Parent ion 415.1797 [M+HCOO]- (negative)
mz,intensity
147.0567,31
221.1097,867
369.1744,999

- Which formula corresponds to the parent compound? C20H23FN4O2
- Major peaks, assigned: 369.1744 C20H22FN4O2-, 221.1097 C12H14FN2O-, 147.0567 C8H7N2O-
- Which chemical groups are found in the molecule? amide; urea; benzene ring; pyridine; piperazine; aryl fluoride
- Proposed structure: N1(C(=O)NCc2ccncc2C)CCN(C(=O)c2ccc(C)c(F)c2)CC1
- Instrument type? Bruker timsTOF Pro 2
- Energy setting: 20 eV
- Collision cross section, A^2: 276.1
